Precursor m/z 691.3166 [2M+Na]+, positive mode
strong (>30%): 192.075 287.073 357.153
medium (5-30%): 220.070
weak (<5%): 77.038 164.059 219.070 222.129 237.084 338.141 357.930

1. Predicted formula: C16H22N4O4
2. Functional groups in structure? amide, morpholine
3. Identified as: 3-(5-methyl-1,3,4-oxadiazol-2-yl)-4-[3-(pentan-3-yl)-1,2-oxazole-5-carbonyl]morpholine
4. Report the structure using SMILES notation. CCC(CC)c1cc(C(=O)N2CCOCC2c2nnc(C)o2)on1
5. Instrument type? Bruker timsTOF Pro 2
6. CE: 60 eV
7. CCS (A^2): 259.2
